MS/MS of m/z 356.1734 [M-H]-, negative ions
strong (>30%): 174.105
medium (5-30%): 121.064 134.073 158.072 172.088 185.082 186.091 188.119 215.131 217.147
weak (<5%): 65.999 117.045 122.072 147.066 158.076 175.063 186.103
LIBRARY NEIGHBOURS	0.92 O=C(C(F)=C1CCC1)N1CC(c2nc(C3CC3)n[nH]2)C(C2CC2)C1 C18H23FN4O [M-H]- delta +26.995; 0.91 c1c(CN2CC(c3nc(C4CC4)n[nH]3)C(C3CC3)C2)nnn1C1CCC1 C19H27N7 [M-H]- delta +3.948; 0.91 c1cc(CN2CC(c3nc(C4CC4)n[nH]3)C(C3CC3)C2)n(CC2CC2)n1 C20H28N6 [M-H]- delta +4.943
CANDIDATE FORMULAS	C18H23N5O3 (+1.6 ppm), C18H23F4N3 (-6.0 ppm), C14H29ClFN3O4 (-6.7 ppm), C18H28FNO3S (+9.2 ppm); 46 CHNOPSFCl formulas within 10 ppm
FORMULA	C18H23N5O3
SMILES	CCOc1cc(C(=O)N2CC(c3nc(C4CC4)n[nH]3)C(C3CC3)C2)on1
INSTRUMENT	Bruker timsTOF Pro 2
COLLISION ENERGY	60 eV
CCS	194.1
